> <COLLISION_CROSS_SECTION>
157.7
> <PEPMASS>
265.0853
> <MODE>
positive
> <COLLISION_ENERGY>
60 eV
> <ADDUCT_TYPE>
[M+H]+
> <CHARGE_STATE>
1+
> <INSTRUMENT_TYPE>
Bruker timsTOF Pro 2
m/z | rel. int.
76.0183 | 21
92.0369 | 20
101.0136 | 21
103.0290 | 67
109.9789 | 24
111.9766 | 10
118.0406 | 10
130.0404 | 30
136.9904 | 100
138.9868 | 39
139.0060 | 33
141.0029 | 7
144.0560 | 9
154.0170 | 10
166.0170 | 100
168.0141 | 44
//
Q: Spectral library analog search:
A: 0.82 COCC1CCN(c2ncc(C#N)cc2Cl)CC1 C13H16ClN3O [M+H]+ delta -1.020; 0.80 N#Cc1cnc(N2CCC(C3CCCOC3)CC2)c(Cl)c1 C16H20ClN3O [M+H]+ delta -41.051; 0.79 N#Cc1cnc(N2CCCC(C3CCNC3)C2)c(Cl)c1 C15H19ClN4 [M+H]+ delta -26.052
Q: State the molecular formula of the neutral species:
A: C12H13ClN4O
Q: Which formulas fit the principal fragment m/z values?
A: 166.0170 C7H5ClN3+; 139.0060 C6H4ClN2+; 136.9904 C6H2ClN2+; 130.0404 C7H4N3+; 103.0290 C6H3N2+
Q: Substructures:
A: lactam, nitrile, pyridine, aryl chloride
Q: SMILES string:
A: CC1C(=O)NCCCN1c1ncc(C#N)cc1Cl
Q: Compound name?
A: 5-chloro-6-(2-methyl-3-oxo-1,4-diazepan-1-yl)pyridine-3-carbonitrile
